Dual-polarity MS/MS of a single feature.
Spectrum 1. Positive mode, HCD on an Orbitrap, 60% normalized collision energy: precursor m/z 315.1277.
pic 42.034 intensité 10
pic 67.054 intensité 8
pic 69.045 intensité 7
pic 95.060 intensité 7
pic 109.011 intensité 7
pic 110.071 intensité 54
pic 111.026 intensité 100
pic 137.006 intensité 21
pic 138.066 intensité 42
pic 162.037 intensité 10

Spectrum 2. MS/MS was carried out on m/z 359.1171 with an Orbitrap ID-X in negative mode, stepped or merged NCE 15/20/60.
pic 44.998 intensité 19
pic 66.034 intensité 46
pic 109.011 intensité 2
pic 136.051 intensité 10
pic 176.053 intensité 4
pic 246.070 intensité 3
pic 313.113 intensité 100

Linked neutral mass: 314.1204 from 315.1277 as [M+H]+; 314.1189 from 359.1171 as [M+HCOO]-
- So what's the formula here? C16H18N4OS
- For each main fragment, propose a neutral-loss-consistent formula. from the [M+H]+ precursor, 138.066 C6H8N3O+; 137.006 C7H5OS+; 111.026 C6H7S+; 110.071 C5H8N3+; 42.034 C2H4N+
- Give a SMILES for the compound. Cc1n[nH]c(C)c1NC(=O)CC(c1ccsc1)n1cccc1
- So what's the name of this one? EiM08-39301
